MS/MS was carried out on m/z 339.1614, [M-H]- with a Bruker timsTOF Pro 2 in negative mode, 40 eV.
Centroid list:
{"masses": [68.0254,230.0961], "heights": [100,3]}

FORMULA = C14H24N6O2S
FRAGMENTS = 68.0254 C2H2N3-
RDBE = 6
SMILES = Cc1nn(CC(C)C)c(C)c1S(=O)(=O)NC(C)Cn1cncn1
